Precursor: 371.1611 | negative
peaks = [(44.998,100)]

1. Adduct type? [M+HCOO]-
2. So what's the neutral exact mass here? 326.1630
3. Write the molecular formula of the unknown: C19H22N2O3
4. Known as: N-cyclopentyl-2-(5-(2-methyl-2,3-dihydrobenzofuran-5-yl)isoxazol-3-yl)acetamide
5. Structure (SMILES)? CC1Cc2cc(-c3cc(CC(=O)NC4CCCC4)no3)ccc2O1
6. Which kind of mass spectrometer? Orbitrap ID-X
7. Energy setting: 20% (normalized)
